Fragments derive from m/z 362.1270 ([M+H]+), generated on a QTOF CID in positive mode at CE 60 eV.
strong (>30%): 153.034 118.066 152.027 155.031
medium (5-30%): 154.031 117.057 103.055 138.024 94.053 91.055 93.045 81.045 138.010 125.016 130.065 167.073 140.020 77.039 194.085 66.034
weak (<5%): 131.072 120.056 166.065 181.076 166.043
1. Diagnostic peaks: 125.016 = chlorobenzyl; 91.055 = benzyl/tropylium
2. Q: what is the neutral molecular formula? C18H20ClN3O3
3. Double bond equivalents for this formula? 10
4. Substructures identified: carboxylic acid; tertiary amine; benzene ring; morpholine; aryl chloride
5. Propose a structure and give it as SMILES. C(=O)(O)c1cnc(CN2CC(c3cccc(Cl)c3)OCC2(C)C)cn1
